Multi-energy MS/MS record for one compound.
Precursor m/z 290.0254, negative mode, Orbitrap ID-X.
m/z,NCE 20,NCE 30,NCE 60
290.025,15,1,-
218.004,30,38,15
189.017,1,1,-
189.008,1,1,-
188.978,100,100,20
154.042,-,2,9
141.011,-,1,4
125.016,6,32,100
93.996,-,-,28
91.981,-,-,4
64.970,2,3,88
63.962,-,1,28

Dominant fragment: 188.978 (C7H6ClO2S-) at low energy, 125.016 (C7H6Cl-) at high energy.
{"adduct": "[M-H]-", "fragments": "218.004 C8H9ClNO2S-; 188.978 C7H6ClO2S-; 125.016 C7H6Cl-; 93.996 CH4NO2S-; 64.970 HO2S-; 63.962 O2S-", "formula": "C11H14ClNO4S", "smiles": "Cc1ccc(Cl)cc1S(=O)(=O)N(C)C(C)C(=O)O", "name": "(2S)-2-(N-methyl-5-chloro-2-methylbenzenesulfonamido)propanoic acid"}
